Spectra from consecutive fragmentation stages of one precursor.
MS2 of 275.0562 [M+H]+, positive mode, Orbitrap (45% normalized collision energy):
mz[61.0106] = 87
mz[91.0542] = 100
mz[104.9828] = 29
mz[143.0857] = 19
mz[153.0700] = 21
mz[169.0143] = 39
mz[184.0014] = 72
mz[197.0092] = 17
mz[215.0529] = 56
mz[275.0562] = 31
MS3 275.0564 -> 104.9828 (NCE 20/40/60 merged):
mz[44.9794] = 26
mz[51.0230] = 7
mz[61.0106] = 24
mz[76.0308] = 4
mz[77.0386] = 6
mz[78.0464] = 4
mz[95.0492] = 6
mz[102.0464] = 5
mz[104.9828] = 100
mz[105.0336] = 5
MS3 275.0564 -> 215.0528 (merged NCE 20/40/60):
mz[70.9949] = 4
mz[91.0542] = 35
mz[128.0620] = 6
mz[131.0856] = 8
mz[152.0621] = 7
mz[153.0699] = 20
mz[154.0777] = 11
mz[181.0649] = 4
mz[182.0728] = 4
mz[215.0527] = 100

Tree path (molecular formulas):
C15H15OS2+ -(C12H10O)-> C3H5S2+
C15H15OS2+ -(C2H4S)-> C13H11OS+
{"formula": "C15H14OS2", "smiles": "O=C1C(=Cc2ccccc2)CCC1=C1SCCS1"}
